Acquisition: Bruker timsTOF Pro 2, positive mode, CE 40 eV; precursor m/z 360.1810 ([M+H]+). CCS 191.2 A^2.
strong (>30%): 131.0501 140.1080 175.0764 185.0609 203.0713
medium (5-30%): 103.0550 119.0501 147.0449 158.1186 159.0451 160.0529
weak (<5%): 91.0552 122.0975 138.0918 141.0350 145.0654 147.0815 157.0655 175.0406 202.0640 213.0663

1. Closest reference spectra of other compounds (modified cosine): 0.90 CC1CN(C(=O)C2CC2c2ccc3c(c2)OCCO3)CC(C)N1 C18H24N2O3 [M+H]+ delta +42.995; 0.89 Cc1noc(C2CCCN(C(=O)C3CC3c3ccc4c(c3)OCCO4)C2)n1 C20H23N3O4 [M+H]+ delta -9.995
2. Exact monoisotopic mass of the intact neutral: 359.1733
3. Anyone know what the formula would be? C20H25NO5
4. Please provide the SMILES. O=C(O)CCC1CCCCN1C(=O)C1CC1c1ccc2c(c1)OCCO2
